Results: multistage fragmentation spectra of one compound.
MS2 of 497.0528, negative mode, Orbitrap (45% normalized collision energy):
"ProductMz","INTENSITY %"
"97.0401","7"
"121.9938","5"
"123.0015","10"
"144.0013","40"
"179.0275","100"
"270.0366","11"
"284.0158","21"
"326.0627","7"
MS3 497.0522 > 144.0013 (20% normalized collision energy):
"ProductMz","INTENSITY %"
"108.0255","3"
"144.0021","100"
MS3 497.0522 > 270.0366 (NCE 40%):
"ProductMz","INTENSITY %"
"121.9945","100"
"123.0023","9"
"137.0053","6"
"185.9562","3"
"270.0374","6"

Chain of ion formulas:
C20H19ClFN4O4S2- -(C14H15N3O4S2)-> C6H4ClFN-
Determine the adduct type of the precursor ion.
[M-H]-
Suggest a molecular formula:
C20H20ClFN4O4S2
Report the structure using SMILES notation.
CCc1nc(-c2csc(S(=O)(=O)N3CCCC(C(=O)Nc4ccc(F)c(Cl)c4)C3)c2)no1
